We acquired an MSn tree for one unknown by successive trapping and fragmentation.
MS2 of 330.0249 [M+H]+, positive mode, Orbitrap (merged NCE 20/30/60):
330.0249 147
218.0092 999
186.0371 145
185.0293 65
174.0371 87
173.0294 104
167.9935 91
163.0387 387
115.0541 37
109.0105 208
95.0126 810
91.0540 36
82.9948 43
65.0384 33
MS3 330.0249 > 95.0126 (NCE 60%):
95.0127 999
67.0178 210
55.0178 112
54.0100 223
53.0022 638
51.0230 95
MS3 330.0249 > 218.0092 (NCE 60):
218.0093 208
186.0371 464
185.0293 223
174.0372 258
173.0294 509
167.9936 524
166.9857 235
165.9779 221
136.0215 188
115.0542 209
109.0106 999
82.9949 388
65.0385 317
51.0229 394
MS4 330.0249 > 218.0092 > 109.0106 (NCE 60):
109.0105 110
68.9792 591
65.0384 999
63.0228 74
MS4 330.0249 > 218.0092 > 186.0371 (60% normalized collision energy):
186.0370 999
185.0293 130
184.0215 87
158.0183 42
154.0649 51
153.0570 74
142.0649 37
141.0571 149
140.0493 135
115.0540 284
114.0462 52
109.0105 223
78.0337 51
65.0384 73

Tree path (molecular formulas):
C16H12NO3S2+ -(C11H9NOS2)-> C5H3O2+
C16H12NO3S2+ -(C5H4O3)-> C11H8NS2+ -(S)-> C11H8NS+
Question: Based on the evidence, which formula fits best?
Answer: C16H11NO3S2
Question: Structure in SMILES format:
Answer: O=C(OCC#CCSc1nc2ccccc2s1)c1ccco1
